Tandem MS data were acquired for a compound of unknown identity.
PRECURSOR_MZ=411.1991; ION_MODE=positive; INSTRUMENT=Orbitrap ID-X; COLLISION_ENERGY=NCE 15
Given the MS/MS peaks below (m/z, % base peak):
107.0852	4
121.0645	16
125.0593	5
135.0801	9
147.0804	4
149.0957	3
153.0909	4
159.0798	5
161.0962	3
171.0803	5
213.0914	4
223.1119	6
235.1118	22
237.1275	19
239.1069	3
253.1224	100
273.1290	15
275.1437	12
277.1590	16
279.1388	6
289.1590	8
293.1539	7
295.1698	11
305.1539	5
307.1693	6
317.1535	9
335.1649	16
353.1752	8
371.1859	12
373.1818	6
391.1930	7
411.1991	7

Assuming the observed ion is [M+H]+, M is 411.1991 - 1.0073 = 410.1918 Da.
Formula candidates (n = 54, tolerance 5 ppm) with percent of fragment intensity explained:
C16H32FN4O3PS +0.4 ppm, 87%
C25H30O3S +0.6 ppm, 91%
C22H31FO4S -2.2 ppm, 94%
C22H28F2O5 +3.3 ppm, 95%
Final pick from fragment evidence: C22H28F2O5, at +3.3 ppm, RDBE 8.
Proposed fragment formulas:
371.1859 C22H27O5+, loss of F2H2
353.1752 C22H25O4+, loss of F2H4O
335.1649 C19H24FO4+, loss of C3H5FO
295.1698 C17H24FO3+, loss of C5H5FO2
275.1437 C17H20FO2+, loss of C5H9FO3
273.1290 C17H18FO2+, loss of C5H11FO3
253.1224 C17H17O2+, loss of C5H12F2O3
135.0801 C9H11O+, loss of C13H18F2O4
121.0645 C8H9O+, loss of C14H20F2O4
Fragmentation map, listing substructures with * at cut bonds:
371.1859 *C1CC2C3CC(C)C(O)(C(=O)CO)C3(C)CC(O)C2(*)C2(C)C=CC(=O)C=C12
Solution: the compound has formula C22H28F2O5 and SMILES CC1CC2C3CC(F)C4=CC(=O)C=CC4(C)C3(F)C(O)CC2(C)C1(O)C(=O)CO.
